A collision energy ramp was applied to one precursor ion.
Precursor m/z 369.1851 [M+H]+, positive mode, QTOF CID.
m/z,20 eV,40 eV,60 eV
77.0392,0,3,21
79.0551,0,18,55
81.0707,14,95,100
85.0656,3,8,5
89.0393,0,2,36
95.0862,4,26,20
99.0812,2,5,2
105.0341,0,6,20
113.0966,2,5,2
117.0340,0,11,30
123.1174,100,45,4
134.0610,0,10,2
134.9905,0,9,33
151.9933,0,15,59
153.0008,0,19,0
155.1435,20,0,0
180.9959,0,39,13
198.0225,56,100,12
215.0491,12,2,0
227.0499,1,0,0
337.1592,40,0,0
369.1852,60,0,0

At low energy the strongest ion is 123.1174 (C9H15+), but at high energy 81.0707 (C6H9+) outgrows it.
Assigned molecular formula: C18H28N2O4S. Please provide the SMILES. CCC1(CC)C(NC(=O)c2cc(C)ccc2S(N)(=O)=O)C(C)C1OC.
